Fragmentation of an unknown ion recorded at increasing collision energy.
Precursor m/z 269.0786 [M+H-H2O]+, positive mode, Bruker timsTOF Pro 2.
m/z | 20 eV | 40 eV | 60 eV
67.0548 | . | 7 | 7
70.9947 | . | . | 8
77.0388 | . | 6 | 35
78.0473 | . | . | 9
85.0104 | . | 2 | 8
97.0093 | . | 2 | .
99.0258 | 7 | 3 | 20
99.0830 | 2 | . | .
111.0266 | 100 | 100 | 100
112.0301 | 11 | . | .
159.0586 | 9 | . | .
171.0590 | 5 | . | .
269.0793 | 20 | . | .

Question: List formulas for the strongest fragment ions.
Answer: 111.0266 C6H7S+, 99.0258 C5H7S+
Question: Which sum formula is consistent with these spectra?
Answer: C12H18N2O2S2
Question: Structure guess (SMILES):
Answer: Cc1ccsc1CNC(=O)NCC1(O)CCSC1
Question: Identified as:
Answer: 1-[(3-hydroxythiolan-3-yl)methyl]-3-[(3-methylthiophen-2-yl)methyl]urea
